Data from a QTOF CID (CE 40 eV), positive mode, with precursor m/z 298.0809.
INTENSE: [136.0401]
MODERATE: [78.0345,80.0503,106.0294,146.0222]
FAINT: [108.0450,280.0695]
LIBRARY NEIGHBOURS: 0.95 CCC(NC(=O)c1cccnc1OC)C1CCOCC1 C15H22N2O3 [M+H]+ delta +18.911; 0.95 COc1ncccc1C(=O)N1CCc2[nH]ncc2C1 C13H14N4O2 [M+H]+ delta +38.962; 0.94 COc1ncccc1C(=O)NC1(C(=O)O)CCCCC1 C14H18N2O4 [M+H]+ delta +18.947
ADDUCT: [M+H]+
CANDIDATE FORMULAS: C13H10F3N3O2 (+3.7 ppm), C15H11N3O4 (-4.5 ppm), C10H14ClF6N (+5.8 ppm); 44 CHNOPSFCl formulas within 10 ppm
FORMULA: C13H10F3N3O2
SMILES: COc1ncccc1C(=O)Nc1cc(C(F)(F)F)ccn1
